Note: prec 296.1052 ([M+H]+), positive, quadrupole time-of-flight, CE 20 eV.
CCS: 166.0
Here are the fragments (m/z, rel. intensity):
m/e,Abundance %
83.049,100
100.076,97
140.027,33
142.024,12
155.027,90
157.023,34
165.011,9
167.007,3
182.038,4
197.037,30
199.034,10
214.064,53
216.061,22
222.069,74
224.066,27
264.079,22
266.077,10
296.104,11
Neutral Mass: 295.0975
Formula: C15H18ClNO3
Groups: ester; amide; methoxy; benzene ring; aryl chloride
Smiles: COC(=O)CC(NC(=O)C1CC1C)c1ccccc1Cl
